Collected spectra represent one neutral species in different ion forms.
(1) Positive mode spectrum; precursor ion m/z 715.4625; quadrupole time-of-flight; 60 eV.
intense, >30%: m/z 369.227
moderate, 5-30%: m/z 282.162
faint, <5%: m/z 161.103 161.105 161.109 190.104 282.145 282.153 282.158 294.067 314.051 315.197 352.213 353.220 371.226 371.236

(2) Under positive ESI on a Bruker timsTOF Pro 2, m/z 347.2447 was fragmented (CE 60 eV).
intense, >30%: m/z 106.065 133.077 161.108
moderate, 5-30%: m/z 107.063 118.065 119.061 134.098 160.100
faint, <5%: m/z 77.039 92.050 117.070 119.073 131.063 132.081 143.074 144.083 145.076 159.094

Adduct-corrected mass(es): 346.2366 from 715.4625 as [2M+Na]+, 346.2374 from 347.2447 as [M+H]+.
Best-fit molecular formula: C19H30N4O2
Determine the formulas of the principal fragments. from the [2M+Na]+ precursor, 369.227 C19H30N4NaO2+, 282.162 C17H20N3O+
Inferred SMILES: C1CCCN1c1ccc(CN2CCCC(O)(CC(=O)N(C)C)C2)cn1
